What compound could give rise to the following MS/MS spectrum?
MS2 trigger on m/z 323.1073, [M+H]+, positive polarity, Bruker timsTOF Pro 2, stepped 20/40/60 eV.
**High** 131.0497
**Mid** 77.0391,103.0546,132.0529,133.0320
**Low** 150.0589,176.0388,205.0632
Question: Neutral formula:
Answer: C15H18N2O4S
Question: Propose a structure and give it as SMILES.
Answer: c1ccc2oc(CNC(=O)NCC3CCS(=O)(=O)C3)cc2c1
